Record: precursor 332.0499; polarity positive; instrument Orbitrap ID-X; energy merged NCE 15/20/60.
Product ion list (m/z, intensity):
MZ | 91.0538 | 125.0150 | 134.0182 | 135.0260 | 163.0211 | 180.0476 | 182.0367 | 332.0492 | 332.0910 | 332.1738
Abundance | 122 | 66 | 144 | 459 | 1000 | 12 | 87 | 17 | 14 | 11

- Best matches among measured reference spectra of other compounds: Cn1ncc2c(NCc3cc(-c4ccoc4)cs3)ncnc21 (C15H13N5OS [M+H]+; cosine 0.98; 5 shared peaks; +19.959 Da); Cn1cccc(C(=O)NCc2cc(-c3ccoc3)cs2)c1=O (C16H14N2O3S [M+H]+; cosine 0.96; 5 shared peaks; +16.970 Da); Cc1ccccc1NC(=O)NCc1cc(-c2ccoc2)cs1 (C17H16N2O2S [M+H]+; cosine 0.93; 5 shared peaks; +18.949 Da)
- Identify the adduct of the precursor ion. [M+H]+
- Which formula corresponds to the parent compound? C17H14ClNO2S
- Note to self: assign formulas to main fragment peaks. 163.0211 C9H7OS+, 135.0260 C8H7S+, 134.0182 C8H6S+
- Any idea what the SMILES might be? O=C(Cc1ccccc1Cl)NCc1cc(-c2ccoc2)cs1
